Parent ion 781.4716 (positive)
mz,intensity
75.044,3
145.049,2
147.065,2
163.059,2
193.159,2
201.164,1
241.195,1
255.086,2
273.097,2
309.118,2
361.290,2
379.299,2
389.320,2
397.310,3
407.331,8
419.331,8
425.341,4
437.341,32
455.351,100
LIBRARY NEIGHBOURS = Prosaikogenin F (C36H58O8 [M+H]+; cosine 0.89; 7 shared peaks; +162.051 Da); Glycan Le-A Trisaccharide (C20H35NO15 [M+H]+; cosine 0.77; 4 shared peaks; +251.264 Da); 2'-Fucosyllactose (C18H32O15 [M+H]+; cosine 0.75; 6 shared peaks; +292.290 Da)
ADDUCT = [M+H]+
FORMULA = C42H68O13
FRAGMENTS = 455.351 C30H47O3+; 437.341 C30H45O2+; 425.341 C29H45O2+; 419.331 C30H43O+; 407.331 C29H43O+
NP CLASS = Terpenoids; Triterpenoids; Oleanane triterpenoids
NAME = saikosaponin B
SMILES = CC1OC(OC2CCC3(C)C(CCC4(C)C3C=CC3=C5CC(C)(C)CCC5(CO)C(O)CC34C)C2(C)CO)C(O)C(OC2OC(CO)C(O)C(O)C2O)C1O
MAIN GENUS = Bupleurum
INSTRUMENT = Orbitrap ID-X
COLLISION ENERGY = 15% (normalized)
